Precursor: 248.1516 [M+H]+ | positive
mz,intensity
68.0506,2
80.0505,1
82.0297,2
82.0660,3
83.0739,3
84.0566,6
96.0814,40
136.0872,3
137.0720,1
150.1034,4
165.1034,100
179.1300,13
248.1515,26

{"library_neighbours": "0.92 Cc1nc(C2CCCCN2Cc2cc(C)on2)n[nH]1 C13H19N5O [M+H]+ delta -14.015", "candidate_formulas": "C11H22ClN3O (-3.3 ppm), C12H17N5O (+4.1 ppm), C7H17F4N5 (+9.4 ppm); 8 CHNOPSFCl formulas within 10 ppm", "formula": "C12H17N5O", "groups": "tertiary amine; piperidine", "smiles": "Cc1nc(C2CCCCN2Cc2ccon2)n[nH]1", "instrument": "Bruker timsTOF Pro 2", "collision_energy": "20/40/60 eV combined", "ccs": "154.3"}
